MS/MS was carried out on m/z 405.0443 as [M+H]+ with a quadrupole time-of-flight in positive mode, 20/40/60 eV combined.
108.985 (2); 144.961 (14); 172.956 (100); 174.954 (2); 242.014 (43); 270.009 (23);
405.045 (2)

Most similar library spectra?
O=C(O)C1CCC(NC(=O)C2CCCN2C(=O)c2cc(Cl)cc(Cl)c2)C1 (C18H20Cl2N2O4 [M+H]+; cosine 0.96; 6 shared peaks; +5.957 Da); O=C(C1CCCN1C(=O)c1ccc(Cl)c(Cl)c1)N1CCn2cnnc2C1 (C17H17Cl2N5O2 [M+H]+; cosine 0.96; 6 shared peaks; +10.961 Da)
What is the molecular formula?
C16H18Cl2N2O4S
Calculated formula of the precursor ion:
C16H19Cl2N2O4S+
SMILES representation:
O=C(NC1CCS(=O)(=O)C1)C1CCCN1C(=O)c1ccc(Cl)c(Cl)c1
